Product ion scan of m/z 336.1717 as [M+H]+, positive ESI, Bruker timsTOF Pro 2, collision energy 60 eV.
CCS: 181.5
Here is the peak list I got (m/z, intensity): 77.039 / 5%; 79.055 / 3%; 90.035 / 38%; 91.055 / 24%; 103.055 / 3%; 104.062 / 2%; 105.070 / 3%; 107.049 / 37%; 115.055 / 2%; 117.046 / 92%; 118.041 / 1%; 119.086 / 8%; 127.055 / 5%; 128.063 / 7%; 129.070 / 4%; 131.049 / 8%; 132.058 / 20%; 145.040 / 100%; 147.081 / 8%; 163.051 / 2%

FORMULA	C20H21N3O2
SMILES	CCOc1ccc(C2CCCN2C(=O)c2cn3ccccc3n2)cc1
NAME	2-(4-ethoxyphenyl)-1-{imidazo[1,2-a]pyridine-2-carbonyl}pyrrolidine
